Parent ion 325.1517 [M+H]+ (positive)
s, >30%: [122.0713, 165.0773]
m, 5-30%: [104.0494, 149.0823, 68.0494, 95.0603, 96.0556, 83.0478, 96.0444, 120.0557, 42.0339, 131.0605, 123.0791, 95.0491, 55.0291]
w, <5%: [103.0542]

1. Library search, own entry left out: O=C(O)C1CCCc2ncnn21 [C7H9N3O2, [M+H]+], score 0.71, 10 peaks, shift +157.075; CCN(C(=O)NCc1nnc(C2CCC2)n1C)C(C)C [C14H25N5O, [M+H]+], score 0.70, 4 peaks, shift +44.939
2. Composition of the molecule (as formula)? C15H16N8O
3. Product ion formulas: 165.0773 C7H9N4O+, 149.0823 C7H9N4+, 122.0713 C6H8N3+
4. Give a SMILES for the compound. O=C(Cn1nnc(-c2ccccc2)n1)NC1CCc2ncnn2C1
5. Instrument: Orbitrap ID-X
6. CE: NCE 60
